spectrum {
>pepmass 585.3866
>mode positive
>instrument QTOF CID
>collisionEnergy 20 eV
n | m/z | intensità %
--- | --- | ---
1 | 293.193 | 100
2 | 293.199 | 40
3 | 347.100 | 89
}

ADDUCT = [2M+H]+
FORMULA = C15H24N4O2
FRAGMENTS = 293.199 C15H25N4O2+
